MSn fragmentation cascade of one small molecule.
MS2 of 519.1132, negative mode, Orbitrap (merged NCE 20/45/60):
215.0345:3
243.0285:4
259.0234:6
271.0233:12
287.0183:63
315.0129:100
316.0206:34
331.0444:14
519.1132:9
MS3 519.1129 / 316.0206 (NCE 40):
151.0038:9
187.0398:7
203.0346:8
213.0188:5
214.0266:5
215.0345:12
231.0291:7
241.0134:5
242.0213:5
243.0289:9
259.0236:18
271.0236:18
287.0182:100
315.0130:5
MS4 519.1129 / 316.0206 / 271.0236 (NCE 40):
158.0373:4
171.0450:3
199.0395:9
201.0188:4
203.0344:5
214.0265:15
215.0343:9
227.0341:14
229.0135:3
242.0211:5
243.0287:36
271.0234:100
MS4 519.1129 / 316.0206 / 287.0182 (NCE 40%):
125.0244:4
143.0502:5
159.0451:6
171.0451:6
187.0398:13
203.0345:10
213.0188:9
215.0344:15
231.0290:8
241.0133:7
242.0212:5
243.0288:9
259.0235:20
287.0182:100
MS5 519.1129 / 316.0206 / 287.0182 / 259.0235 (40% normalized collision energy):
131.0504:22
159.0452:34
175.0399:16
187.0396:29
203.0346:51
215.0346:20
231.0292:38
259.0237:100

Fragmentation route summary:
C24H23O13-, minus C9H15O5 gives C15H8O8-, minus CHO2 gives C14H7O6-
C24H23O13-, minus C9H15O5 gives C15H8O8-, minus CHO gives C14H7O7-, minus CO gives C13H7O6-
- Precursor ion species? [M-H]-
- Molecular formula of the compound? C24H24O13
- Can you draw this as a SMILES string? COc1c(O)cc(-c2oc3cc(O)cc(O)c3c(=O)c2OC2OC(C)C(OC(C)=O)C(O)C2O)cc1O
